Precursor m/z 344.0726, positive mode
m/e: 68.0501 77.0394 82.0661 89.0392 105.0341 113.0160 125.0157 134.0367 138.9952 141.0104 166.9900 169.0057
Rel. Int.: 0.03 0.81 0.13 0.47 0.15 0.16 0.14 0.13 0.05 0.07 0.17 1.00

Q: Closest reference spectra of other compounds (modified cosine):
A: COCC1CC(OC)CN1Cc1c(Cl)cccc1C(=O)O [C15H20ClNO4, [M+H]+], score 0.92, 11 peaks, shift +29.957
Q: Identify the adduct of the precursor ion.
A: [M+H]+
Q: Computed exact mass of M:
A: 343.0645
Q: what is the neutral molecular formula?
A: C15H18ClNO4S
Q: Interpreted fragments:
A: 169.0057 C8H6ClO2+, 89.0392 C7H5+, 77.0394 C6H5+
Q: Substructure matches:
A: carboxylic acid, sulfone, tertiary amine, benzene ring, aryl chloride
Q: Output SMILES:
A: O=C(O)c1cccc(Cl)c1CN(C1CC1)C1CCS(=O)(=O)C1
Q: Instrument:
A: Bruker timsTOF Pro 2
Q: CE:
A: 60 eV
Q: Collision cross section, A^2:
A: 168.5
